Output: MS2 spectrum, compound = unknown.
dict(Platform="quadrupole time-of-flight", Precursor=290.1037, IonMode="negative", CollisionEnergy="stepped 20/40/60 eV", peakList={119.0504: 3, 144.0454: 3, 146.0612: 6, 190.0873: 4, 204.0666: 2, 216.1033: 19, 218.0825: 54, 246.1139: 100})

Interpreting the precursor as [M-H]- gives M = 290.1037 + 1.0073, i.e. 291.1110 Da.
Filtering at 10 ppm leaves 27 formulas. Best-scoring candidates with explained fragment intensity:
C7H19ClFN5O4 +0.1 ppm, 92%
C15H17NO5 +1.0 ppm, 100%
C13H19F2NO2S +1.8 ppm, 89%
Formula C15H17NO5 matches the most product ion signal (+1.0 ppm, 8 rings plus double bonds).
Explaining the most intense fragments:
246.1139 C14H16NO3-, loss of carbon dioxide (CO2)
218.0825 C12H12NO3-, loss of C3H4O2
216.1033 C13H14NO2-, loss of C2H2O3
190.0873 C11H12NO2-, loss of C4H4O3
146.0612 C9H8NO-, loss of C6H8O4
Each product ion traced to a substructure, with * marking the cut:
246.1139 *C(NC(=O)C1CCCO1)c1ccc2c(c1)CCO2
146.0612 *NC(*)c1ccc2c(c1)CCO2
The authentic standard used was 2-(2,3-dihydro-1-benzofuran-5-yl)-2-{[(2S)-oxolan-2-yl]formamido}acetic acid, C15H17NO5, SMILES O=C(NC(C(=O)O)c1ccc2c(c1)CCO2)C1CCCO1.
A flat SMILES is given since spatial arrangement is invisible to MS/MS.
